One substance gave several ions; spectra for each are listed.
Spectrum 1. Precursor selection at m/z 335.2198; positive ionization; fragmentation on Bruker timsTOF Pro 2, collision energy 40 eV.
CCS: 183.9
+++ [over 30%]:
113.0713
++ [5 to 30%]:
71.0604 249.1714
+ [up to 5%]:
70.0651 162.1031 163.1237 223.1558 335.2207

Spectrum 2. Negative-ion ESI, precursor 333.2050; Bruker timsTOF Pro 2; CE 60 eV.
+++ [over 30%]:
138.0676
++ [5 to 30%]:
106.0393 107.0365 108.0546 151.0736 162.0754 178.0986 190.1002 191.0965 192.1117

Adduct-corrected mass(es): 334.2125 from 335.2198 as [M+H]+; 334.2123 from 333.2050 as [M-H]-.
{"formula": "C16H26N6O2", "fragments": "from the [M-H]- precursor, 190.1002 C10H12N3O-; 178.0986 C9H12N3O-; 138.0676 C6H8N3O-; 106.0393 C5H4N3-", "smiles": "COCc1n[nH]c(C2CN(CCN3CCNC3=O)CC2C2CC2)n1"}
